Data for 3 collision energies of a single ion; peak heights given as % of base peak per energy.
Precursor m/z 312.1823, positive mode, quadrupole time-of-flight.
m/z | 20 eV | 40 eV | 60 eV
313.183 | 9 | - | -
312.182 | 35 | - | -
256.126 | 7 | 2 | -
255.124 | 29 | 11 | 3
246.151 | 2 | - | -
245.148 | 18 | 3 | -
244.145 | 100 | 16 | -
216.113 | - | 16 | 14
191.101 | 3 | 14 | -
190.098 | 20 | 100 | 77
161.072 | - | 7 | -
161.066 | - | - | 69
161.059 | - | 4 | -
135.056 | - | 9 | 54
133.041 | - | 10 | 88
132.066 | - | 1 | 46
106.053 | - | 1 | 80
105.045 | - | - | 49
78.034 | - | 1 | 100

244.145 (C14H18N3O+) rules the low-energy spectrum, and 78.034 (C5H4N+) rules the high-energy one.
Ion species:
[M+H]+
MolecularFormula:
C17H21N5O
Putative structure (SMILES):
C=CCNC(=O)c1ccc(N2CCC(n3ccnc3)CC2)nc1
